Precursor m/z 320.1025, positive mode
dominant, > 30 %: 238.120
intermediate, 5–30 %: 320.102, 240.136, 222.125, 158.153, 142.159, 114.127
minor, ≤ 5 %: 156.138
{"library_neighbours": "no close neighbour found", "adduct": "[M+H]+", "formula": "C9H23NO7P2", "precursor_ion": "C9H24NO7P2+", "name": "Ibandronic Acid", "smiles": "CCCCCN(C)CCC(O)(P(=O)(O)O)P(=O)(O)O", "instrument": "Orbitrap ID-X", "collision_energy": "NCE 20"}
